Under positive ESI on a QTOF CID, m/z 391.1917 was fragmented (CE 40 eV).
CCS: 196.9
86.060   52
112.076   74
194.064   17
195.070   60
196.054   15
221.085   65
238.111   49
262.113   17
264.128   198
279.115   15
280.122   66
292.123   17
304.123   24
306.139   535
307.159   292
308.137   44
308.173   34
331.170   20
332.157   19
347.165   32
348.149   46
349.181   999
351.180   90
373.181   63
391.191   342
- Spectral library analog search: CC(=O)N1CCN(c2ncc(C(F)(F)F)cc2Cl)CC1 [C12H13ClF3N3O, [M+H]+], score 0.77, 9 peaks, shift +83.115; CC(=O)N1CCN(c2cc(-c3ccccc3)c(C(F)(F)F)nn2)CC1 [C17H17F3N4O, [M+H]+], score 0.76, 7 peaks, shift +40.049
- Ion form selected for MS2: [M+H]+
- Monoisotopic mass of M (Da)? 390.1838
- Candidate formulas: C18H26N6O2S (+1.6 ppm), C15H24F6N4O (-2.6 ppm), C15H24F2N6O4 (+4.4 ppm), C13H32FN4O4PS (-5.6 ppm), C15H28Cl2N8 (+7.8 ppm); 100 CHNOPSFCl formulas within 10 ppm
- Deduce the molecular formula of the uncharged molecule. C18H26N6O2S
- Proposed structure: CC(=O)N1CCN(c2nc3c(c(N4CCN(C(C)=O)CC4)n2)SCC3)CC1
